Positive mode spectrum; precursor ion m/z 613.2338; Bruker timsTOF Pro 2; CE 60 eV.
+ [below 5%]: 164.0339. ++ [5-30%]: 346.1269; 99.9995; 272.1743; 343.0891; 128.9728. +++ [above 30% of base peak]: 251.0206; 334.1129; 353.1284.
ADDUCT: [2M+Na]+
FORMULA: C15H18FNO4
GROUPS: carboxylic acid, amide, methoxy, benzene ring, pyrrolidine, aryl fluoride
SMILES: COc1ccc(CC(=O)N2CCC(C)(C(=O)O)C2)cc1F
